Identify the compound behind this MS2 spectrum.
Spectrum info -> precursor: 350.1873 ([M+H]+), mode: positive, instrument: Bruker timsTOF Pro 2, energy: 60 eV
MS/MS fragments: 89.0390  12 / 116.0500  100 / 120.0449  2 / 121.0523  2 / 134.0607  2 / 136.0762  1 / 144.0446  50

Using [M+H]+, the arithmetic 350.1873 - 1.0073 gives 349.1800 Da for M.
Of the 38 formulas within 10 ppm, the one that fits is C21H23N3O2 (+2.9 ppm, RDBE 12).
How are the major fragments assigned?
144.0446 C9H6NO+, loss of C12H18N2O
116.0500 C8H6N+, loss of C13H18N2O2
89.0390 C7H5+, loss of C14H19N3O2
Result: N-{[1-(2-methoxyphenyl)pyrrolidin-3-yl]methyl}-1H-indole-6-carboxamide | C21H23N3O2 | COc1ccccc1N1CCC(CNC(=O)c2ccc3cc[nH]c3c2)C1
